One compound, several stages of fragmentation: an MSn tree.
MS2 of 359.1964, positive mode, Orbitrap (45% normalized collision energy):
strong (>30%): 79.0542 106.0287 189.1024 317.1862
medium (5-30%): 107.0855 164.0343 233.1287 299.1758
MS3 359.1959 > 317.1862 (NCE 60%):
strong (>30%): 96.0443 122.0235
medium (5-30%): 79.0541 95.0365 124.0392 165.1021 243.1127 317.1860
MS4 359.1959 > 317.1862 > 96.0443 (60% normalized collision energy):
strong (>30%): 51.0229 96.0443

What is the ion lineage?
C20H27N2O4+ -(C2H2O)-> C18H25N2O3+ -(C13H19NO2)-> C5H6NO+
Adduct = [M+H]+
Formula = C20H26N2O4
Smiles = COC(=O)c1ccnc(C(=O)N2CC(C)(C)OC3(CC4CCC3C4)C2)c1
